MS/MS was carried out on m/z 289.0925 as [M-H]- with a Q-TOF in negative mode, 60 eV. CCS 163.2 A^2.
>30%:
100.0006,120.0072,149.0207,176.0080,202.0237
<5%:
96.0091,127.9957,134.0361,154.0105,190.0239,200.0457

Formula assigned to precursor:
C11H12F3N4O2-
Exercise: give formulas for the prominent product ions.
202.0237 C7H3F3N3O-, 176.0080 C5HF3N3O-, 120.0072 C4HF3N-
Annotation, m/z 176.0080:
C5HF3N3O-
Fragment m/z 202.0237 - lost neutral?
C4H9NO
Formula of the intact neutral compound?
C11H13F3N4O2
Notes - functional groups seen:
amide; pyrazole; trifluoromethyl
Deduced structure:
Cn1nc(NC(=O)C2CCC2C(N)=O)cc1C(F)(F)F
